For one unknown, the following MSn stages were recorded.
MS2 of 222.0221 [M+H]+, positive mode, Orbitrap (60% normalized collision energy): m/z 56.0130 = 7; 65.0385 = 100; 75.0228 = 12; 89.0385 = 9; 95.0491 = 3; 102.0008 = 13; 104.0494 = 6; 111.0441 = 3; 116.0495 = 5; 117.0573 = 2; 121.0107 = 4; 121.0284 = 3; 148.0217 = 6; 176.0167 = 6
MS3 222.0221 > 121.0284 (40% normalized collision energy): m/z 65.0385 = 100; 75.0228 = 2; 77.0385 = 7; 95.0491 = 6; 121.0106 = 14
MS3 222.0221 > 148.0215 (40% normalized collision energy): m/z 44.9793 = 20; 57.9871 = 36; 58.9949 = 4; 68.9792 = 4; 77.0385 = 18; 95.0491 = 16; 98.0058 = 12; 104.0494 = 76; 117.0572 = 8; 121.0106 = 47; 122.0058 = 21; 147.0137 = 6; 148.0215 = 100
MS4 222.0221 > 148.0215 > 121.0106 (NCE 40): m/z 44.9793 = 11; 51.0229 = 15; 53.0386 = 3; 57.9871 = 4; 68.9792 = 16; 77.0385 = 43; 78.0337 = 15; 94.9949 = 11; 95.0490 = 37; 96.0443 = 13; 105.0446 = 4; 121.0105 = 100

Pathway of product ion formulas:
C10H8NO3S+ -(C3H3NOS)-> C7H5O2+
C10H8NO3S+ -(C2H2O3)-> C8H6NS+ -(CHN)-> C7H5S+
1. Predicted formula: C10H7NO3S
2. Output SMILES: s1ccnc1Oc1cccc(C(=O)O)c1
